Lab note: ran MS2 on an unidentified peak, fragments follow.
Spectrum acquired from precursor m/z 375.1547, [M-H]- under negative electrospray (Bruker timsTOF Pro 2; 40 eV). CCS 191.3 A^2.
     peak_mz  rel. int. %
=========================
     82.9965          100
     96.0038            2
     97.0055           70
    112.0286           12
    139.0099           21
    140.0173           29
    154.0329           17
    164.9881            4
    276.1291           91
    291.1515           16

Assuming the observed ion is [M-H]-, M is 375.1547 + 1.0073 = 376.1620 Da.
The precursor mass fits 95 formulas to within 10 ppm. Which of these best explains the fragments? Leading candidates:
C20H25FN2O2S -0.3 ppm, 100%
C11H27F2N6O2PS -0.6 ppm, 99%
C10H23F3N8O2S +0.8 ppm, 99%
C17H23F3N2O4 +2.6 ppm, 100%
C17H26F2N2O3S -3.3 ppm, 100%
C17H23F3N2O4 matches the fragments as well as C20H25FN2O2S; still, the formula is C20H25FN2O2S (-0.3 ppm, RDBE 9).
Assign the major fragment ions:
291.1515 C16H20FN2O2-, loss of C4H4S
154.0329 C7H8NOS-, loss of C13H16FNO
140.0173 C6H6NOS-, loss of C14H18FNO
139.0099 C6H5NOS-, loss of C14H19FNO
82.9965 C4H3S-, loss of C16H21FN2O2
Give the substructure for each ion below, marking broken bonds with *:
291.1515 *C(=O)N(C)CC(=O)NC(CC(C)(C)C)c1ccc(F)cc1
154.0329 *CN(C)C(=O)c1cccs1
140.0173 *N(C)C(=O)c1cccs1
139.0099 *N(C)C(=O)c1cccs1
The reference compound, CN(CC(=O)NC(CC(C)(C)C)c1ccc(F)cc1)C(=O)c1cccs1, has the formula C20H25FN2O2S.
